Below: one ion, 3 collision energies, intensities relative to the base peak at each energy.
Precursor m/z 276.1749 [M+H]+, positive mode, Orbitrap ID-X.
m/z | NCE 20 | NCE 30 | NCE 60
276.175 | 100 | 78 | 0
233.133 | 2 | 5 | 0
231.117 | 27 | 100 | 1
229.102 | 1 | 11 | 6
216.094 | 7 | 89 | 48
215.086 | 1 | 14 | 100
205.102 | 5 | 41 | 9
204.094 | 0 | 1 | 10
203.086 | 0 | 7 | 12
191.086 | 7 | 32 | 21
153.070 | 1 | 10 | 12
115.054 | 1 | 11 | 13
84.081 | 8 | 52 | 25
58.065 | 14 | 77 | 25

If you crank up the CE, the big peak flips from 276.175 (C20H22N+) to 215.086 (C17H11+).
- Which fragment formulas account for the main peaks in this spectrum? 231.117 C18H15+; 229.102 C18H13+; 216.094 C17H12+; 215.086 C17H11+; 205.102 C16H13+; 203.086 C16H11+; 191.086 C15H11+; 153.070 C12H9+
- Which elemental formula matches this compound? C20H21N
- Best-matching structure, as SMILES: CN(C)CCC=C1c2ccccc2C=Cc2ccccc21
- Assigned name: cyclobenzaprine
